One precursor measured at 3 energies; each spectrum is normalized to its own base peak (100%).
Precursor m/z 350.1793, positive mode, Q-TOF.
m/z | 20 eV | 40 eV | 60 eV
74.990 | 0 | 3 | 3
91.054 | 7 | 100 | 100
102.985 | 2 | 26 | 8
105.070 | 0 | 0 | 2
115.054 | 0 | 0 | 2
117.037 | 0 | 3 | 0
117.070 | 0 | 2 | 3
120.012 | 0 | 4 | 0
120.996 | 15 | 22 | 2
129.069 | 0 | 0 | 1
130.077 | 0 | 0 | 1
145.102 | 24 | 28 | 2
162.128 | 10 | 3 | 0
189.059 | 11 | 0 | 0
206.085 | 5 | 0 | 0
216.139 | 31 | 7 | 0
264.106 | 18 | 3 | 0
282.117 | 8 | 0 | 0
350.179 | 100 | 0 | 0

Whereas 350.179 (C19H28NO3S+) is the most intense fragment under gentle conditions, 91.054 (C7H7+) prevails under harsh ones.
ADDUCT	[M+H]+
FORMULA	C19H27NO3S
SMILES	O=C(CCS(=O)(=O)C1CCCC1)NCC1(c2ccccc2)CCC1
NAME	3-(cyclopentanesulfonyl)-N-[(1-phenylcyclobutyl)methyl]propanamide
